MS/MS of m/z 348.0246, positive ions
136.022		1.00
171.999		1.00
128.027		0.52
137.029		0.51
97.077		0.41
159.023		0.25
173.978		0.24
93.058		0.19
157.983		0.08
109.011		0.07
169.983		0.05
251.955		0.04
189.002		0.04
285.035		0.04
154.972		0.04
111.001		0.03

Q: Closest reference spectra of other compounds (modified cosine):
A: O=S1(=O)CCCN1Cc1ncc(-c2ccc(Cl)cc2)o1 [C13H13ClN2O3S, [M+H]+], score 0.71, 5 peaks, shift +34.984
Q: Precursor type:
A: [M+H]+
Q: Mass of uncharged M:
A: 347.0165
Q: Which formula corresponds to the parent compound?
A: C12H14ClN3O3S2
Q: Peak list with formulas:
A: 173.978 C6H5ClNOS+; 171.999 C7H7ClNS+; 159.023 C5H7N2O2S+; 137.029 C7H7NS+; 136.022 C7H6NS+; 128.027 C6H7ClN+; 109.011 C6H5S+; 97.077 C5H9N2+
Q: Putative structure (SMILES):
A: CCn1cc(S(=O)(=O)Nc2cccc(Cl)c2S(C)=O)cn1
Q: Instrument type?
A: Bruker timsTOF Pro 2
Q: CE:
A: stepped 20/40/60 eV
Q: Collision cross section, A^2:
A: 170.3
